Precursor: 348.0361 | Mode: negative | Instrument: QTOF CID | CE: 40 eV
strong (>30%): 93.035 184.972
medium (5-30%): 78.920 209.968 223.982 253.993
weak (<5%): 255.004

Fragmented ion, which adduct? [M-H]-
Composition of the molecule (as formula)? C15H16BrN3O2
Which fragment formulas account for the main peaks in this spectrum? 253.993 C9H9BrN3O-, 223.982 C8H7BrN3-, 184.972 C6H6BrN2-, 93.035 C6H5O-, 78.920 Br-
Identify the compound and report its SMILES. O=C(NCCOc1ccccc1)c1[nH]nc(C2CC2)c1Br
